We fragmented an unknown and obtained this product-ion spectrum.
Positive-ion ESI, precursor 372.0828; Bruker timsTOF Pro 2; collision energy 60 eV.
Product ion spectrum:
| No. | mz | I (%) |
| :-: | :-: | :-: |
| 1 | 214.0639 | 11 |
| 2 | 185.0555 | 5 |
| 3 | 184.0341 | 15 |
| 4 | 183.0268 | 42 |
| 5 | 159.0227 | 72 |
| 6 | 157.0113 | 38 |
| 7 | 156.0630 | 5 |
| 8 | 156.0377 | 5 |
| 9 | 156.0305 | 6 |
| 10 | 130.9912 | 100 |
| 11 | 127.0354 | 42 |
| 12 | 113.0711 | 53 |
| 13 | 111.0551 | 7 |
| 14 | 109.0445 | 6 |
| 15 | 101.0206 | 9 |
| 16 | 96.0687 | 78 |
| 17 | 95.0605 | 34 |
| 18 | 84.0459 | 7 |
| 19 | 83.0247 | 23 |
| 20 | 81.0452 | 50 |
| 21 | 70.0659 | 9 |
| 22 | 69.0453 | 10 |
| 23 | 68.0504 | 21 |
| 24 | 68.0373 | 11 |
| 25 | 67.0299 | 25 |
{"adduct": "[M+H]+", "neutral_mass": "371.0751", "formula": "C15H15F2N3O4S", "smiles": "CCn1cc(S(=O)(=O)N2CC3Oc4c(F)ccc(F)c4OC3C2)cn1"}
